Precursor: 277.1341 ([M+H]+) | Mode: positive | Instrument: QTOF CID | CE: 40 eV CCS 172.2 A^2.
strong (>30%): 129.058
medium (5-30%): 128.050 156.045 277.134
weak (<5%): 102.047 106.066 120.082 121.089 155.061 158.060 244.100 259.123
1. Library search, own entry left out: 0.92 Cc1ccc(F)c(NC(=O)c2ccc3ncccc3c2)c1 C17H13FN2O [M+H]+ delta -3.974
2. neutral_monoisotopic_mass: 276.1263
3. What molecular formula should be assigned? C18H16N2O
4. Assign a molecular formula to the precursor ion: C18H17N2O+
5. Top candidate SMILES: Cc1ccc(C)c(NC(=O)c2ccc3ncccc3c2)c1
